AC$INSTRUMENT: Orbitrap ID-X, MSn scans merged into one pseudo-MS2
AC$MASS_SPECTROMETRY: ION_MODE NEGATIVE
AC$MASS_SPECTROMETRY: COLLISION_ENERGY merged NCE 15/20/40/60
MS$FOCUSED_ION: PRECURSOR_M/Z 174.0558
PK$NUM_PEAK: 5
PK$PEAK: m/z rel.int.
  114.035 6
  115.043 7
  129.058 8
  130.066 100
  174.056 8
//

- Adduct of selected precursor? [M-H]-
- Give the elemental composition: C10H9NO2
- Write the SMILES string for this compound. Cc1ccc2[nH]c(C(=O)O)cc2c1
